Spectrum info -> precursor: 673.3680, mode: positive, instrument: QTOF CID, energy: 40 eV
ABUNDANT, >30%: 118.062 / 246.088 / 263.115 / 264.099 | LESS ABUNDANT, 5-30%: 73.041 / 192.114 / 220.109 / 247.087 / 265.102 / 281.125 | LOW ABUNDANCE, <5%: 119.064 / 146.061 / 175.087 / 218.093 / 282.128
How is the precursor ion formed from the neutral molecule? [2M+H]+
What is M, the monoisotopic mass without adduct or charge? 336.1798
Which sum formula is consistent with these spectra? C16H24N4O4
Which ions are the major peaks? 263.115 C12H15N4O3+, 246.088 C12H12N3O3+, 220.109 C11H14N3O2+, 118.062 C3H8N3O2+, 73.041 C2H5N2O+
Proposed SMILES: CC(C)(C)OCc1cccc(CNC(=O)NC(C(N)=O)C(N)=O)c1
Proper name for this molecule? 2-{[({3-[(tert-butoxy)methyl]phenyl}methyl)carbamoyl]amino}propanediamide
